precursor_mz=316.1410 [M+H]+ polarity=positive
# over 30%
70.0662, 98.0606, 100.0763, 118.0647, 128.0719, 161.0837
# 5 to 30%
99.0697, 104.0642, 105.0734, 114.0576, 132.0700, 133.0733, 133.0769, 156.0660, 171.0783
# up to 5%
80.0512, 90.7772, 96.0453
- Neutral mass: 315.1331
- Candidate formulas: C8H23ClN7O2P (-0.7 ppm), C9H23Cl2N7O (-1.2 ppm), C15H17N5O3 (+1.9 ppm), C10H17F4N5O2 (+6.0 ppm); 36 CHNOPSFCl formulas within 10 ppm
- Which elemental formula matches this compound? C15H17N5O3
- What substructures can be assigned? carboxylic acid, amide, benzene ring, pyrrolidine
- Give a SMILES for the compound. Cc1ccc(-c2nnn(CC(=O)N3CCCC3C(=O)O)n2)cc1
- Which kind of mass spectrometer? Bruker timsTOF Pro 2
- CE: 40 eV
- CCS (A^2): 177.2
